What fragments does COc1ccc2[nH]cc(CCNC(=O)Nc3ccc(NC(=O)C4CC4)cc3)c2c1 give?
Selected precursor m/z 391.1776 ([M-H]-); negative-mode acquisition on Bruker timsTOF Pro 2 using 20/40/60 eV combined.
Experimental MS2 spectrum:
106.054 81
144.046 529
174.080 884
175.088 944
189.104 999
201.068 355
215.082 147
391.178 931
